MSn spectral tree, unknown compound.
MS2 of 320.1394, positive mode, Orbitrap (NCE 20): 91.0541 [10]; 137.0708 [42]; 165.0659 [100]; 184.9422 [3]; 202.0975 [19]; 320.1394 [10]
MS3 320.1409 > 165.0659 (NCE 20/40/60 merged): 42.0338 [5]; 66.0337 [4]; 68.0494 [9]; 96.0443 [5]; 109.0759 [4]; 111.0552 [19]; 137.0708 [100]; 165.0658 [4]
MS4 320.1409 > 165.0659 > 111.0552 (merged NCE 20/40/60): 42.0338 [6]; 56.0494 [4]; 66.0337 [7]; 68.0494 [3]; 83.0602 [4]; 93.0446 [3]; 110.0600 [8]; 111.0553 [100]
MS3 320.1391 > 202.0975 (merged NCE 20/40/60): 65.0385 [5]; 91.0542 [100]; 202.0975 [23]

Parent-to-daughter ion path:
C16H19FN3O3+ -(C8H10FNO)-> C8H9N2O2+ -(C3H2O)-> C5H7N2O+
PRECURSOR_TYPE: [M+H]+. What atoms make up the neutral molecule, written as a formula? C16H18FN3O3. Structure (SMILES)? Cc1ccc(=O)n(C(C)C(=O)NCCOc2ccc(F)cc2)n1.
